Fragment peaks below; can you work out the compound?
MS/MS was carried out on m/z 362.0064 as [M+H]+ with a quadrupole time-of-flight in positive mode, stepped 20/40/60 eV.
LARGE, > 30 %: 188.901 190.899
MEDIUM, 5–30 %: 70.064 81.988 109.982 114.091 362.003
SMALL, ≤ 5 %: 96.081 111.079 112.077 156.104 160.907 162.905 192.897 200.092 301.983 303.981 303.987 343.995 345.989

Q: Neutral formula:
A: C13H16BrNO4S
Q: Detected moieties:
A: carboxylic acid; amide; thiophene; aryl bromide
Q: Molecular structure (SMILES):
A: O=C(O)CCN(CC1CCCO1)C(=O)c1sccc1Br
Q: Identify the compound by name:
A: 3-[1-(3-bromothiophen-2-yl)-N-[(oxolan-2-yl)methyl]formamido]propanoic acid
